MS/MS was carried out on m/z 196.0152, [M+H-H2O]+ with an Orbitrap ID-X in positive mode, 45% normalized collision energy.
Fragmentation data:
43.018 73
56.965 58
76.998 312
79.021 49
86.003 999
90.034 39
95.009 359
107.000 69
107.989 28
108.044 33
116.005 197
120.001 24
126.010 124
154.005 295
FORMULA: C9H8ClNO3
SMILES: c1(C(=O)O)cccc(Cl)c1NC(C)=O
